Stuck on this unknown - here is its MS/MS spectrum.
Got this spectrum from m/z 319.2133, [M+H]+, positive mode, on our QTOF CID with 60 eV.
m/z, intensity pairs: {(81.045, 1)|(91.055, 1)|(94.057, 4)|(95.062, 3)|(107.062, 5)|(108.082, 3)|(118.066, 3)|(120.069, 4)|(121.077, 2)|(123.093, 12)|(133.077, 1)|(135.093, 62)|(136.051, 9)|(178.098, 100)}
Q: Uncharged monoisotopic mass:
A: 318.2056
Q: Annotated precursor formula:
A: C17H27N4O2+
Q: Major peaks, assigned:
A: 178.098 C9H12N3O+; 135.093 C8H11N2+; 123.093 C7H11N2+
Q: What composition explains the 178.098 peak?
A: C9H12N3O+
Q: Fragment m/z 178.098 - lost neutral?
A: C8H15NO
Q: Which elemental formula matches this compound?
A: C17H26N4O2
Q: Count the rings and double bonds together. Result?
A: 7
Q: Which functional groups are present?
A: urea; pyrrolidine; imidazole
Q: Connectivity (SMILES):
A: O=C(NCc1cnc2n1CCCC2)N1CCC2(CCOCC2)C1
